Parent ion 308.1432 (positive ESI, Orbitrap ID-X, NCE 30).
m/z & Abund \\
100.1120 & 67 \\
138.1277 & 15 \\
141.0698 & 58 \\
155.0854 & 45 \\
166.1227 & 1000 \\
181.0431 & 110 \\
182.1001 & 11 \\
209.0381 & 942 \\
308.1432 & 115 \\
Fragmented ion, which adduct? [M+H]+
Molecular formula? C15H21N3O2S
Give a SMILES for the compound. Cc1cnc2n(c1=O)C(CC(=O)N1CCC(C)CC1)CS2
